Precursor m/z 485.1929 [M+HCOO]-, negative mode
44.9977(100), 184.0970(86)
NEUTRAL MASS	440.1947
FORMULA	C24H28N2O6
FRAGMENTS	184.0970 C9H14NO3-, 44.9977 CHO2-
SMILES	c1cc(C2C(C(=O)NCCCOC)CCC(=O)N2c2ccc3c(c2)OCO3)ccc1OC
NAME	1-(2H-1,3-BENZODIOXOL-5-YL)-2-(4-METHOXYPHENYL)-N-(3-METHOXYPROPYL)-6-OXOPIPERIDINE-3-CARBOXAMIDE
INSTRUMENT	Orbitrap ID-X
COLLISION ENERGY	NCE 15
